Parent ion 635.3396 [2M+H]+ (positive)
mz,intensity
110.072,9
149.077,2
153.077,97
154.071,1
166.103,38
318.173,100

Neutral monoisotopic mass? 317.1652. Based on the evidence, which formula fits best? C16H20FN5O. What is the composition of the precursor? C32H41F2N10O2+. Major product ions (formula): 318.173 C16H21FN5O+; 153.077 C6H9N4O+; 110.072 C5H8N3+. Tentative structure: CC(NC(=O)N1CCC(c2cccc(F)c2)C1)c1nncn1C. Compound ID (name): 3-(3-fluorophenyl)-N-[1-(4-methyl-4H-1,2,4-triazol-3-yl)ethyl]pyrrolidine-1-carboxamide. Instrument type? Bruker timsTOF Pro 2. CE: stepped 20/40/60 eV. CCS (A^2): 236.8.
